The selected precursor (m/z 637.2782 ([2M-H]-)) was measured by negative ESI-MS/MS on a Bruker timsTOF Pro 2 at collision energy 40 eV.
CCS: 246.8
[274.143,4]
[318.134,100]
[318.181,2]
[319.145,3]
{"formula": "C17H21NO5", "fragments": "318.134 C17H20NO5-; 274.143 C16H20NO3-", "smiles": "O=C(O)C1CN(C(=O)c2ccc(OC3CCCC3)cc2)CCO1"}
